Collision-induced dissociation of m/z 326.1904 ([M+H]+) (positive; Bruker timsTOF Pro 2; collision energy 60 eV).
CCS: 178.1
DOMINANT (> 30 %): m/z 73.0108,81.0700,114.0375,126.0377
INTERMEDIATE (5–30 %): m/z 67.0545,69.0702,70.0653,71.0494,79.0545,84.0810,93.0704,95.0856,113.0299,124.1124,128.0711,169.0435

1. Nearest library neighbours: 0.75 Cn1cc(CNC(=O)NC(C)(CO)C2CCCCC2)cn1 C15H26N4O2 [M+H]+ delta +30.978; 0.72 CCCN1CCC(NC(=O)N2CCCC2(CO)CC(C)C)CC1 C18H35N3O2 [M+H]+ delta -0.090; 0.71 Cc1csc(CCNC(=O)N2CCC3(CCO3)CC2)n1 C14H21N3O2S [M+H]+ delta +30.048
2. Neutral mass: 325.1824
3. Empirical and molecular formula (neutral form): C16H27N3O2S
4. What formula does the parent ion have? C16H28N3O2S+
5. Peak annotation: 126.0377 C6H8NS+; 114.0375 C5H8NS+; 113.0299 C5H7NS+; 81.0700 C6H9+; 79.0545 C6H7+
6. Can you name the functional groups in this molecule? alcohol, urea, pyrrolidine, thiazole
7. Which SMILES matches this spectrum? Cc1cnc(CCNC(=O)N2CCCC2(CO)CC(C)C)s1
